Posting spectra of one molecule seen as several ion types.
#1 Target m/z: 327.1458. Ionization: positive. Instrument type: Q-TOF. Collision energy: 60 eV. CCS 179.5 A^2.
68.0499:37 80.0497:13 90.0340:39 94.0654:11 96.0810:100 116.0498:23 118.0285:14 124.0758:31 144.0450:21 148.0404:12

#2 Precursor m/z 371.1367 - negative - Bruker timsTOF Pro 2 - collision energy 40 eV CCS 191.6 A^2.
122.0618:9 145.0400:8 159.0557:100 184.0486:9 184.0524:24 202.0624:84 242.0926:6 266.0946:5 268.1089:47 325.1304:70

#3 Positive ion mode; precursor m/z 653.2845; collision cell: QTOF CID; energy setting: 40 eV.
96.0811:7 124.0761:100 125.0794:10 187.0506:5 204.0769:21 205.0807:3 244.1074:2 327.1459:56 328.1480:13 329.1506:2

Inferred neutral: 326.1385 from 327.1458 as [M+H]+, 326.1385 from 371.1367 as [M+HCOO]-, 326.1386 from 653.2845 as [2M+H]+
Top-ranked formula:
C17H18N4O3
Top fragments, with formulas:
from the [M+HCOO]- precursor, 325.1304 C17H17N4O3-; 268.1089 C15H14N3O2-; 202.0624 C10H8N3O2-; 184.0524 C10H6N3O-; 159.0557 C9H7N2O-
Structure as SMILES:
Cc1nnc(-c2cccc(C(=O)NC3CC(=O)N(C4CC4)C3)c2)o1
